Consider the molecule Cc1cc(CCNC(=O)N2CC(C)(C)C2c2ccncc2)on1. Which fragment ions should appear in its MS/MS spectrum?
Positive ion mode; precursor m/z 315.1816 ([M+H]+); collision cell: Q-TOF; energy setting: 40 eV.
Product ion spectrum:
107.061 100 C6H7N2+
93.058 24 C6H7N+
110.061 22 C6H8NO+
134.097 20 C9H12N+
80.051 18 C5H6N+
153.067 18 C7H9N2O2+
163.124 16 C10H15N2+
92.050 12 C6H6N+
161.108 8 C10H13N2+
134.048 6 C7H6N2O+
146.097 6 C10H12N+
106.053 5 C6H6N2+
